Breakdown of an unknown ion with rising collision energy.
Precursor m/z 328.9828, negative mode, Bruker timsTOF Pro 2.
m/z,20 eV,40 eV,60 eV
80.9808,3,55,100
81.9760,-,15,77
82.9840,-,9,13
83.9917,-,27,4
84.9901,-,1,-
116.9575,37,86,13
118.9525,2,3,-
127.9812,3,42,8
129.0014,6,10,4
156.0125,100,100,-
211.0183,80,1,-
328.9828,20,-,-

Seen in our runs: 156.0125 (C6H6NO2S-) tops the low-energy scan, 80.9808 (C4HS-) tops the high-energy scan.
Adduct: [M-H]-
Fragments: 211.0183 C8H7N2O3S-; 156.0125 C6H6NO2S-; 127.9812 C4H2NO2S-; 116.9575 C4H2ClS-; 83.9917 C3H2NS-; 82.9840 C3HNS-; 81.9760 C3NS-; 80.9808 C4HS-
Formula: C12H11ClN2O3S2
Smiles: CCOC(=O)c1csc(CNC(=O)c2ccc(Cl)s2)n1
